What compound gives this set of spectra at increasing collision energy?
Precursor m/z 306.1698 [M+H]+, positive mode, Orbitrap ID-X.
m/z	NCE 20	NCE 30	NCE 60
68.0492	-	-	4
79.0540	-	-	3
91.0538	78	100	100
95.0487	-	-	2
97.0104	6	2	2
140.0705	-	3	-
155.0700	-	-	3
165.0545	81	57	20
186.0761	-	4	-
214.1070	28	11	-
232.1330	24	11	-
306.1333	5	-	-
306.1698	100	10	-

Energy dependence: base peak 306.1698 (C17H24NO4+) at low CE -> 91.0538 (C7H7+) at high CE.
FRAGMENTS: 232.1330 C14H18NO2+, 214.1070 C10H16NO4+, 165.0545 C9H9O3+, 91.0538 C7H7+
FORMULA: C17H23NO4
SMILES: CCOC(=O)C1CCC(C(=O)OCC)N1Cc1ccccc1
